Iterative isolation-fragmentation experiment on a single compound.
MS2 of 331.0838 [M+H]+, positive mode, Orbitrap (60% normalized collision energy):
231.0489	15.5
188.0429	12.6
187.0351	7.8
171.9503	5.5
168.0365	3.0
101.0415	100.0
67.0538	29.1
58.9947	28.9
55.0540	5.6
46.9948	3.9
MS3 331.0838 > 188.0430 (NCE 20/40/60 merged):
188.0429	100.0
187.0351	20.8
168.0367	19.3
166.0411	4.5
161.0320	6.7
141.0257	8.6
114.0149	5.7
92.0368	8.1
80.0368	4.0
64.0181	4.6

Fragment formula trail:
C13H14F3N4OS+ -(C6H9NOS)-> C7H5F3N3+
{"formula": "C13H13F3N4OS", "smiles": "O=C(NC1CCCSC1)c1nc(C(F)(F)F)n2ccncc12"}
